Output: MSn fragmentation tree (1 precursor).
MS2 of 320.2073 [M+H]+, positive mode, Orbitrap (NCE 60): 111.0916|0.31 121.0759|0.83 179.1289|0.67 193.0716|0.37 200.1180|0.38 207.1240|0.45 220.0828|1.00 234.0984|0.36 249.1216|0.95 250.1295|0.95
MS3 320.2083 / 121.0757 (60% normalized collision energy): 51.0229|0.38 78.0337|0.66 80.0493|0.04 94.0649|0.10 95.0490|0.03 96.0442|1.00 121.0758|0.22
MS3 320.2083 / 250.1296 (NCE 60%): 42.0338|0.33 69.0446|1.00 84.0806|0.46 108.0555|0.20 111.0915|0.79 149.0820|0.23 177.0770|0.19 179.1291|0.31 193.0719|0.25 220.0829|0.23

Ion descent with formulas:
C16H26N5O2+, minus C5H10 gives C11H16N5O2+
1. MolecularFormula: C16H25N5O2
2. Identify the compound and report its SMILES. CCCCCn1c(N2CCCCC2)nc2c1c(=O)[nH]c(=O)n2C
3. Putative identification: 3-methyl-7-pentyl-8-piperidin-1-ylpurine-2,6-dione
